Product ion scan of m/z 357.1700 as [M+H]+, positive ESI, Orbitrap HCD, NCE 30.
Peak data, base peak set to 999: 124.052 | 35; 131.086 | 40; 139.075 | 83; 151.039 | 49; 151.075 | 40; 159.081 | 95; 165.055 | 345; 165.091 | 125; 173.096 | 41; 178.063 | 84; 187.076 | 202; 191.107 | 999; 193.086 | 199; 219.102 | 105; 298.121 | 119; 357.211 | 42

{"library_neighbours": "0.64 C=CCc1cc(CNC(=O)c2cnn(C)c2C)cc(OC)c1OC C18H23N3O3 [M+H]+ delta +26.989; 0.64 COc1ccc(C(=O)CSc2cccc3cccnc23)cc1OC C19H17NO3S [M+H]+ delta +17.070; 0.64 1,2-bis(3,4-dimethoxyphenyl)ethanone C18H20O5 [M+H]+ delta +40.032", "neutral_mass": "356.1624", "formula": "C21H24O5", "fragments": "191.107 C12H15O2+, 187.076 C12H11O2+, 165.055 C9H9O3+", "class": "Phenylpropanoids and polyketides > Stilbenes", "np_class": "Shikimates and Phenylpropanoids > Lignans", "smiles": "c1cc(OC)c(OC)cc1C(=O)C(C)c1cc(CC=C)cc(OC)c1O", "name": "Carinatone", "main_genus": "Virola"}
